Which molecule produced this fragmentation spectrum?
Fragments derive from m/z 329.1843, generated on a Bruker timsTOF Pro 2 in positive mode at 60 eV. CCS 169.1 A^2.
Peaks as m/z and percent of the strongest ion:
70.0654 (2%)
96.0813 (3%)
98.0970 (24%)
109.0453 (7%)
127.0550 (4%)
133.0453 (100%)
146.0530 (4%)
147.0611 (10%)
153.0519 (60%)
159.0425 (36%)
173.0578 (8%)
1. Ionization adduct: [M+H]+
2. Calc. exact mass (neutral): 328.1762
3. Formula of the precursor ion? C17H24F3N2O+
4. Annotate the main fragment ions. 173.0578 C9H8F3+, 159.0425 C8H6F3+, 146.0530 C10H7F+, 133.0453 C9H6F+, 109.0453 C7H6F+, 98.0970 C6H12N+, 96.0813 C6H10N+
5. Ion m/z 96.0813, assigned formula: C6H10N+
6. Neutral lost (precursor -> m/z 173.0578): C8H16N2O
7. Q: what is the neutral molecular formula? C17H23F3N2O
8. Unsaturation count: 6
9. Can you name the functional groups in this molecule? amide, tertiary amine, benzene ring, piperidine, trifluoromethyl
10. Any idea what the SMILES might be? CC(CC(=O)NC1CCN(C)CC1)c1ccccc1C(F)(F)F
